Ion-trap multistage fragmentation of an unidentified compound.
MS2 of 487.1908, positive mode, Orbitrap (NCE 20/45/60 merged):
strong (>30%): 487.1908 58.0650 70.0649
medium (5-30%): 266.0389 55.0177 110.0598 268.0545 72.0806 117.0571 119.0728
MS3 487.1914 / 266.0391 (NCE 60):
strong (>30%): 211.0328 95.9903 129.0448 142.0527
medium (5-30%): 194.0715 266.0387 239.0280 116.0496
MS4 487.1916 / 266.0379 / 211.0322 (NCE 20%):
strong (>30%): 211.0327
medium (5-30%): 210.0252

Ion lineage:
C26H27N6O2S+, minus C12H19N3O gives C14H8N3OS+, minus C2HNO gives C12H7N2S+
ADDUCT	[M+H]+
FORMULA	C26H26N6O2S
SMILES	C=CC(=O)Nc1cccc(Oc2nc(Nc3ccc(N4CCN(C)CC4)cc3)nc3ccsc23)c1
NAME	Olmutinib
